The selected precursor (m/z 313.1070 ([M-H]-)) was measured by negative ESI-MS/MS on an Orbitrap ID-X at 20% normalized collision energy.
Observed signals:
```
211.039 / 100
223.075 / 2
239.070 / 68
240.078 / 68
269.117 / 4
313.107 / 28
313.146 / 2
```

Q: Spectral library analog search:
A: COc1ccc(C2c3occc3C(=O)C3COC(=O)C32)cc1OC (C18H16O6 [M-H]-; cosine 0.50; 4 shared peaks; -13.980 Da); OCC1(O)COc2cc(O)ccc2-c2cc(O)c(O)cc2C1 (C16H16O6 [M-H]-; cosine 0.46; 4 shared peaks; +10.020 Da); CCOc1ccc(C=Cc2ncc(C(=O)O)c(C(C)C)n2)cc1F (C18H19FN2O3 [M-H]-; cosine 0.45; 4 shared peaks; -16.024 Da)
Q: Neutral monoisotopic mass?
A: 314.1154
Q: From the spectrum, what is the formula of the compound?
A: C18H18O5
Q: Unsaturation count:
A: 10
Q: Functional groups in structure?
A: carboxylic acid; ketone; benzene ring
Q: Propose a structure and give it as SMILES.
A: CCOc1ccc(C(=O)c2ccccc2C(=O)O)cc1OCC
Q: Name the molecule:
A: 2-(3,4-diethoxybenzoyl)benzoic Acid
